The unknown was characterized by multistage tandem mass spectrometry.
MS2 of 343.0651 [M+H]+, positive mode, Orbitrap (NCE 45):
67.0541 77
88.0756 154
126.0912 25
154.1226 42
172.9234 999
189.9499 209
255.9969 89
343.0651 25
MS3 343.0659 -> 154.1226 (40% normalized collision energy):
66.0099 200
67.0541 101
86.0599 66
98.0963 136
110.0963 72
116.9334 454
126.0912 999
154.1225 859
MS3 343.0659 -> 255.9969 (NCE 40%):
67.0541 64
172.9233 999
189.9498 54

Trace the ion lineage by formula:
C14H20BrN2O3+ -(C5H4BrNO2)-> C9H16NO+
C14H20BrN2O3+ -(C4H9NO)-> C10H11BrNO2+
formula	C14H19BrN2O3
smiles	O=C(NCC1(N2CCOCC2)CCC1)c1ccc(Br)o1
